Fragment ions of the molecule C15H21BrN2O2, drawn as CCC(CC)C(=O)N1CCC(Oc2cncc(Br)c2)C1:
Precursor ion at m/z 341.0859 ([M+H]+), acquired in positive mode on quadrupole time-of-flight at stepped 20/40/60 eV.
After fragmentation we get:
70.066	7	C4H8N+
94.030	7	C5H4NO+
95.037	8	C5H5NO+
124.077	5	C7H10NO+
168.139	45	C10H18NO+
173.956	100	C5H5BrNO+
341.086	96	C15H22BrN2O2+
CCS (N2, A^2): 174.6
